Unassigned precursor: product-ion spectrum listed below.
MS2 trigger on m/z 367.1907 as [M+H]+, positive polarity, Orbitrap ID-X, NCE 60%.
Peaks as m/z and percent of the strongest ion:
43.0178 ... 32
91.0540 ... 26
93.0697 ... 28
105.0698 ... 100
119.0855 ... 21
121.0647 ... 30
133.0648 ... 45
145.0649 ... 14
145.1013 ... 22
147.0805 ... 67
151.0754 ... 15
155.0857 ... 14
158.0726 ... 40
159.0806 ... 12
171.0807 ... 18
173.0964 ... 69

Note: [M+H]+ assumed; M = 367.1907 - 1.0073 = 366.1834 Da.
Even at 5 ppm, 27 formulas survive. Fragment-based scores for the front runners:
C23H26O4 +0.9 ppm, 100%
C16H26N6O2S -1.0 ppm, 100%
C20H27FO5 -2.3 ppm, 100%
C18H27ClN4O2 +3.2 ppm, 100%
C17H27N4O3P +3.7 ppm, 100%
Rather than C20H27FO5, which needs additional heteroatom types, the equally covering C23H26O4 is selected (+0.9 ppm, RDBE 11).
Sub-formulas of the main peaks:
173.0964 C12H13O+, loss of C11H14O3
158.0726 C11H10O+, loss of C12H17O3
147.0805 C10H11O+, loss of C13H16O3
133.0648 C9H9O+, loss of C14H18O3
121.0647 C8H9O+, loss of C15H18O3
105.0698 C8H9+, loss of C15H18O4
43.0178 C2H3O+, loss of C21H24O3
Identify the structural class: Lipids and lipid-like molecules > Steroids and steroid derivatives > Pregnane steroids
The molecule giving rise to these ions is CC(=O)OCC(=O)C1=CCC2C3CCC4=CC(=O)C=CC4(C)C3=CCC12C (C23H26O4).
